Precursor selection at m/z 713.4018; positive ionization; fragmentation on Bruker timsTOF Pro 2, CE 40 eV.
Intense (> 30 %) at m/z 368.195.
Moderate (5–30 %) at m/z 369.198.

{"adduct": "[2M+Na]+", "formula": "C19H27N3O3", "fragments": "368.195 C19H27N3NaO3+"}
